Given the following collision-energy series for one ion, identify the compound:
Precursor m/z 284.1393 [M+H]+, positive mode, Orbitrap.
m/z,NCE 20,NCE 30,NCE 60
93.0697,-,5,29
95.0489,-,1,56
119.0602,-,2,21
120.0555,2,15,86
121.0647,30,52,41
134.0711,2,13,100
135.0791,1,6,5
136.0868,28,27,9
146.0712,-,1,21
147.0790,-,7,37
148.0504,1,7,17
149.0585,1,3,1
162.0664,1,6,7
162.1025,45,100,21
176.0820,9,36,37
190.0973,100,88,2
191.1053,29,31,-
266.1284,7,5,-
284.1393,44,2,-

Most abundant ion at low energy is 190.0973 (C10H12N3O+); at high energy it is 134.0711 (C7H8N3+).
{"fragments": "191.1053 C10H13N3O+; 190.0973 C10H12N3O+; 176.0820 C9H10N3O+; 162.1025 C9H12N3+; 148.0504 C7H6N3O+; 147.0790 C8H9N3+; 146.0712 C8H8N3+; 136.0868 C7H10N3+", "formula": "C16H17N3O2", "smiles": "CC(Oc1ccccc1)C(=O)Nc1nccnc1C1CC1"}
